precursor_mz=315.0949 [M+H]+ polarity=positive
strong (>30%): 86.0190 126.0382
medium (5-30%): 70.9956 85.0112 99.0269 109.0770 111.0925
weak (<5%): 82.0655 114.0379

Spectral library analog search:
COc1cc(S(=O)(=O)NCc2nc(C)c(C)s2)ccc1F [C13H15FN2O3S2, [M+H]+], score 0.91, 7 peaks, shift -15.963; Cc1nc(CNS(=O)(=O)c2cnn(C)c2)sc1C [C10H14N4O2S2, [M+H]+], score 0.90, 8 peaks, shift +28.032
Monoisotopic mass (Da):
314.0871
Molecular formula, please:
C12H18N4O2S2
What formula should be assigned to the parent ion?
C12H19N4O2S2+
Structure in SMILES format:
Cc1nc(CNS(=O)(=O)c2c(C)nn(C)c2C)sc1C
Which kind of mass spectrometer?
Bruker timsTOF Pro 2
CE:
60 eV
CCS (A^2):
171.0
